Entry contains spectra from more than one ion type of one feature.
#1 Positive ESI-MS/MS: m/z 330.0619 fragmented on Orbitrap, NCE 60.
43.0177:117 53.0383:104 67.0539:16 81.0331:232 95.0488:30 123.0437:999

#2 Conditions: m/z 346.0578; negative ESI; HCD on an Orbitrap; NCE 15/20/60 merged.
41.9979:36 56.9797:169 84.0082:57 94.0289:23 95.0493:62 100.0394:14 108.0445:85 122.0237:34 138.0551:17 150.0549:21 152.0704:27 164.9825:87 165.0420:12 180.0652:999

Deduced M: 347.0652 from 330.0619 as [M+H-H2O]+, 347.0651 from 346.0578 as [M-H]-.
1. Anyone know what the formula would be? C17H17NO3S2
2. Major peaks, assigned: from the [M+H-H2O]+ precursor, 123.0437 C7H7O2+; 95.0488 C6H7O+; 81.0331 C5H5O+; 53.0383 C4H5+; 43.0177 C2H3O+
3. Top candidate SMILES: Cc1cc(C(=O)NCC(O)c2ccc(-c3cccs3)s2)c(C)o1
